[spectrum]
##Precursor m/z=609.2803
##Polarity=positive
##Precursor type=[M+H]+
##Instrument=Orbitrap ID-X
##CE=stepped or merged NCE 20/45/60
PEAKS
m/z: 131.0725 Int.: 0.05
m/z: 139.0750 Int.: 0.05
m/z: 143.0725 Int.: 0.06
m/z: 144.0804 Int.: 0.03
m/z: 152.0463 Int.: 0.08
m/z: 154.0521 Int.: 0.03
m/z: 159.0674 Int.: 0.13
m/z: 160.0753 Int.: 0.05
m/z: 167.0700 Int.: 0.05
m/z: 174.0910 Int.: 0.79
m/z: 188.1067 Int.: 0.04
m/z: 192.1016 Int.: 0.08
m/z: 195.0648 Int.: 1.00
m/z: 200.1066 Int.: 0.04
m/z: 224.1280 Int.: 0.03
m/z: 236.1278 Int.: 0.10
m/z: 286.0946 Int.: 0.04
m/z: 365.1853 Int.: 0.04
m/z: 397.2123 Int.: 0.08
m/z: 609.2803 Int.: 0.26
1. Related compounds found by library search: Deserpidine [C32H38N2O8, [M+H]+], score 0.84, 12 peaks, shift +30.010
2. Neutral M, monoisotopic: 608.2734
3. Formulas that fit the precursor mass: C33H40N2O9 (-0.6 ppm), C19H42F5N6O8P (+1.4 ppm), C22H42ClF4N8O3P (-2.0 ppm), C22H42ClN10O6P (+2.5 ppm), C29H42ClFN6O3S (+3.1 ppm); 286 CHNOPSFCl formulas within 5 ppm
4. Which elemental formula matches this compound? C33H40N2O9
5. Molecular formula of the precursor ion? C33H41N2O9+
6. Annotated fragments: 195.0648 C10H11O4+, 174.0910 C11H12NO+, 159.0674 C10H9NO+
7. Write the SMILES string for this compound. COC(=O)C1C2CC3c4[nH]c5cc(OC)ccc5c4CCN3CC2CC(OC(=O)c2cc(OC)c(OC)c(OC)c2)C1OC
8. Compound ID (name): reserpine
